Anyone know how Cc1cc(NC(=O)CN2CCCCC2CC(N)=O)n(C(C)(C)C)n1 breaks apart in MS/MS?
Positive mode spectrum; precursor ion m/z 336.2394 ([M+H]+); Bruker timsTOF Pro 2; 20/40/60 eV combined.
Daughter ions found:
ProductMz RelativeIntensity assignment
96.081 0.69 C6H10N+
110.072 0.10 C5H8N3+
124.077 0.26 C7H10NO+
138.067 0.17 C6H8N3O+
221.140 1.00 C11H17N4O+
277.202 0.83 C15H25N4O+
280.176 0.25 C13H22N5O2+
336.239 0.21 C17H30N5O2+
Collision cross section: 183.7
